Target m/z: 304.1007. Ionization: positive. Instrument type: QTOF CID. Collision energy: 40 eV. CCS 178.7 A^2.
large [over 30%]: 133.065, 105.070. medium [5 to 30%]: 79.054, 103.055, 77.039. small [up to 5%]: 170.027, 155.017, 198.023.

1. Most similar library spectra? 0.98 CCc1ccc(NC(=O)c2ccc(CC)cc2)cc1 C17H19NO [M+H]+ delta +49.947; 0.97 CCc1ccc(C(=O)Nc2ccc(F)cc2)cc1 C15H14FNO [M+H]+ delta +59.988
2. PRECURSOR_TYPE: [M+H]+
3. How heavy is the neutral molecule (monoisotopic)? 303.0929
4. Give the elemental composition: C16H17NO3S
5. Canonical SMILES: CCc1ccc(C(=O)Nc2cccc(S(C)(=O)=O)c2)cc1
